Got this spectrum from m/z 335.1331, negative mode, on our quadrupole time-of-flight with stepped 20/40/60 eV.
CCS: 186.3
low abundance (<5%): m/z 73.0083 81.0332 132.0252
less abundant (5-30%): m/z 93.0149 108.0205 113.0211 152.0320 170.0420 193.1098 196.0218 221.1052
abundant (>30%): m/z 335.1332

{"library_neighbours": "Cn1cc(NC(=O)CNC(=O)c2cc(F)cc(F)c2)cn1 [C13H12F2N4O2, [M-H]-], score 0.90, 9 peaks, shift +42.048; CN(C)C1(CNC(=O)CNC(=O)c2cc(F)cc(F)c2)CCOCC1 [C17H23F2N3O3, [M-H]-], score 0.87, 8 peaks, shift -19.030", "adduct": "[M-H]-", "formula": "C16H18F2N4O2", "name": "N-(1-tert-butyl-1H-pyrazol-4-yl)-2-[(3,5-difluorophenyl)formamido]acetamide", "smiles": "N(C(=O)CNC(=O)c1cc(F)cc(F)c1)c1cnn(C(C)(C)C)c1"}
